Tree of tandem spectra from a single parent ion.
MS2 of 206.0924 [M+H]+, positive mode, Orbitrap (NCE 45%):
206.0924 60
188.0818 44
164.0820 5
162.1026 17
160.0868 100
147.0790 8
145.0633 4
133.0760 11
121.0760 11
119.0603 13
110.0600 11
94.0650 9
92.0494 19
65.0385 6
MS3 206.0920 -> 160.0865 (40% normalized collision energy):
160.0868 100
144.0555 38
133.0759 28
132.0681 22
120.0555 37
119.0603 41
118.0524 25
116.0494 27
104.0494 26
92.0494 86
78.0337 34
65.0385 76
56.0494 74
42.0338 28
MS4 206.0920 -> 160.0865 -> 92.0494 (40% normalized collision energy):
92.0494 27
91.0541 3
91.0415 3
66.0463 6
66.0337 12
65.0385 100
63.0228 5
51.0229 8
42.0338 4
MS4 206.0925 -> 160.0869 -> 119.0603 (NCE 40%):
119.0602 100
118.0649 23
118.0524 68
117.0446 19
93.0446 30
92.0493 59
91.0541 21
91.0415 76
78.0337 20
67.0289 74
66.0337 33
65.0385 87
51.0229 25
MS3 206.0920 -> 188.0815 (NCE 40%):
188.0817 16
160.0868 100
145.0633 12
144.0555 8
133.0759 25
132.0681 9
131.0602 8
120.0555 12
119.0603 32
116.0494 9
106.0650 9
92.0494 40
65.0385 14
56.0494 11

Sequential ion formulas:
C10H12N3O2+ -(CH2O2)-> C9H10N3+ -(C2H3N)-> C7H7N2+
C10H12N3O2+ -(H2O)-> C10H10N3O+
Proposed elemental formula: C10H11N3O2
Library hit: 1,3,6-trimethyl-1H-pyrazolo[3,4-b]pyridine-5-carboxylic acid
Annotation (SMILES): Cc1nc2c(cc1C(=O)O)c(C)nn2C
